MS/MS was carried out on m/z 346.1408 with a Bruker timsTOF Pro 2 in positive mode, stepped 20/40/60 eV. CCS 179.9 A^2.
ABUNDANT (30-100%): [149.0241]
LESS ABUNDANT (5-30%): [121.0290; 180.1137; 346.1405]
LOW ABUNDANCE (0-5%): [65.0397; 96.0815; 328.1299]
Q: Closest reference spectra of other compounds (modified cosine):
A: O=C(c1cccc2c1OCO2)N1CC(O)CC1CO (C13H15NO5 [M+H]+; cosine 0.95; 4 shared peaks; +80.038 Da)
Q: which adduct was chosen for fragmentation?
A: [M+H]+
Q: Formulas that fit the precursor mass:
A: C17H19N3O5 (+3.1 ppm), C11H20N7O4P (+6.0 ppm), C14H23N3O5S (-6.7 ppm), C16H22F2NO3P (+8.7 ppm); 61 CHNOPSFCl formulas within 10 ppm
Q: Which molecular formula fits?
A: C17H19N3O5
Q: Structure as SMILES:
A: C1Oc2ccc(C(=O)N3CCCC(O)(Cc4nc(C)no4)C3)cc2O1
